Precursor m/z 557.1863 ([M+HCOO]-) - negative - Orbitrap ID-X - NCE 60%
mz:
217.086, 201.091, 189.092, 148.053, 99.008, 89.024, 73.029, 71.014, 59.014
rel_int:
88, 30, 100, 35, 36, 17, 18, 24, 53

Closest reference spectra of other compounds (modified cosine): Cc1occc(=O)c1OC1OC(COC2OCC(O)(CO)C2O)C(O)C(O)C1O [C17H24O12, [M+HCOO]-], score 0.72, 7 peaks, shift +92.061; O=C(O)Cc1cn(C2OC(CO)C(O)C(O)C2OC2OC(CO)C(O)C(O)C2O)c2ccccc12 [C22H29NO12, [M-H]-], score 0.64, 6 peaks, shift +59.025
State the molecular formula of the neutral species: C24H32O12
Q: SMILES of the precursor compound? C=C(COC1OC(COC2OCC(O)(CO)C2O)C(O)C(O)C1O)C1Cc2cc(C(C)=O)ccc2O1
